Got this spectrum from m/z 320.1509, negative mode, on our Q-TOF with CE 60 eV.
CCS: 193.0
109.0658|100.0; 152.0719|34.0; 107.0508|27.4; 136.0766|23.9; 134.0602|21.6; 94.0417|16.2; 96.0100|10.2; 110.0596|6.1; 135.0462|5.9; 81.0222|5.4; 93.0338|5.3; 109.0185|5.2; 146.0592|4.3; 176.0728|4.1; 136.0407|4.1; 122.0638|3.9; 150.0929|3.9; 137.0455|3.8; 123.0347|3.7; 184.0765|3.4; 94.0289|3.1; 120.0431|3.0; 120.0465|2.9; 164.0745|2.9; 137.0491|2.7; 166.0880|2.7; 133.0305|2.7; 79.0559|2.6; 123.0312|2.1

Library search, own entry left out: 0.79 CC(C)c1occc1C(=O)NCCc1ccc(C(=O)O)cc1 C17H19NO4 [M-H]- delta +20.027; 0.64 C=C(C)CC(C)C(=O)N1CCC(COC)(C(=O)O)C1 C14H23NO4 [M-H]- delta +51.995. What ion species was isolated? [M-H]-. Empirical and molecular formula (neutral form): C17H23NO5. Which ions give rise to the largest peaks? 152.0719 C8H10NO2-, 136.0766 C8H10NO-, 135.0462 C8H7O2-, 134.0602 C8H8NO-, 109.0658 C7H9O-, 107.0508 C7H7O-, 94.0417 C6H6O-, 81.0222 C4H3NO-. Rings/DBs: 7. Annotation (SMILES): CC(C)c1occc1C(=O)NC1CCOC2(C1)CC(C(=O)O)C2.
